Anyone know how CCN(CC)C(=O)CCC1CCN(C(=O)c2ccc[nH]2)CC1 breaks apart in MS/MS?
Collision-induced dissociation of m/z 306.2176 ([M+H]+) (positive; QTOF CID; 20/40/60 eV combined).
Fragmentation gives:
Dominant, over 30%: [239.176 [C13H23N2O2+]; 213.197 [C12H25N2O+]; 140.108 [C8H14NO+]]
Intermediate, 5 to 30%: [306.219 [C17H28N3O2+]; 196.170 [C12H22NO+]; 122.097 [C8H12N+]; 94.030 [C5H4NO+]; 74.097 [C4H12N+]]
Collision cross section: 172.5
